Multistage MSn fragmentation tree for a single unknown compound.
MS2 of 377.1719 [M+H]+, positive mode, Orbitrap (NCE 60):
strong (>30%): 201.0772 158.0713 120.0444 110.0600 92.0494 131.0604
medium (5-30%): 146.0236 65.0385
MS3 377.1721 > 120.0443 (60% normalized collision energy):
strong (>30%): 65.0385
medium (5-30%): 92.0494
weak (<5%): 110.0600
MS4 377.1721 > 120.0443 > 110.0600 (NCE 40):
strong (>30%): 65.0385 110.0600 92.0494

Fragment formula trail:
C20H21N6O2+ -(C13H15N5O)-> C7H6NO+
1. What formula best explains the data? C20H20N6O2
2. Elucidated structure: n1cccc(CNC(=O)Nc2cccc(C(=O)NC3CC3)c2)c1-n1ccnc1
